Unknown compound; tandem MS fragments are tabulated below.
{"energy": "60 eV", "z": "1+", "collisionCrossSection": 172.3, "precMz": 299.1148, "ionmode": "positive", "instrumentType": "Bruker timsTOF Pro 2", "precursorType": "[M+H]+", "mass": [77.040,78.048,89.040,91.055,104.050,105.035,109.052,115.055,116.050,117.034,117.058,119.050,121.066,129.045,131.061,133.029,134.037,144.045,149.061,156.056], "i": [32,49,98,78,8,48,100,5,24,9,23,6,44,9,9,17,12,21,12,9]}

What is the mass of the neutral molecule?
298.1066
Can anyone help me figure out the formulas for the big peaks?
109.052 C4H5N4+; 91.055 C7H7+; 89.040 C7H5+
Q: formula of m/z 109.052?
C4H5N4+
Which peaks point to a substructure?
105.035 = benzoyl, 77.040 = phenyl
Which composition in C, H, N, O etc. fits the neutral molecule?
C15H14N4O3
Calc. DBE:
11
What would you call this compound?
methyl 4-methyl-3-({5-methyl-[1,2,4]triazolo[1,5-a]pyrimidin-7-yl}oxy)benzoate
Canonical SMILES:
COC(=O)c1ccc(C)c(Oc2cc(C)nc3ncnn23)c1
